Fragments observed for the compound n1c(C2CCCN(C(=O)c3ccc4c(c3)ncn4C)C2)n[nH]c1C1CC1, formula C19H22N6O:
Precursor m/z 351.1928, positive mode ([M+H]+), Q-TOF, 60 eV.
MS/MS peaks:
high (over 30%) | 131.0609 [C8H7N2+], 159.0582 [C9H7N2O+]
mid (5 to 30%) | 90.0345 [C6H4N+], 104.0502, 116.0376 [C7H4N2+]
low (up to 5%) | 77.0393 [C6H5+], 149.0714
